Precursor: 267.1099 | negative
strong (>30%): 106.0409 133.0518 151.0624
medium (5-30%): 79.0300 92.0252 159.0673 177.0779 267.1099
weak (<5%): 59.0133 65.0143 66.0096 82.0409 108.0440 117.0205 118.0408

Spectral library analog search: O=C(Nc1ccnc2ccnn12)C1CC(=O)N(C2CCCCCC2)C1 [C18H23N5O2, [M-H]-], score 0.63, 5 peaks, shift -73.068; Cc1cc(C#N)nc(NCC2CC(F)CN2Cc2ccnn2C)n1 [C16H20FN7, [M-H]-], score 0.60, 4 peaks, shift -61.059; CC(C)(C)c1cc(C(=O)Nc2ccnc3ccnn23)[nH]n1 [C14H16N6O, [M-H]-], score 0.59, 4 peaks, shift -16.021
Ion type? [M-H]-
Suggest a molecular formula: C11H16N4O4
Major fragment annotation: 151.0624 C6H7N4O-; 133.0518 C6H5N4-; 106.0409 C5H4N3-
Compound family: Organoheterocyclic compounds > Imidazodiazepines
Candidate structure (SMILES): OCC1OC(n2cnc3c2NC=NCC3O)CC1O
Name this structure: pentostatin
Dominant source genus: Streptomyces
Which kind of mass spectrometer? Orbitrap ID-X, MSn scans merged into one pseudo-MS2
Energy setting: merged NCE 20/30/40/60
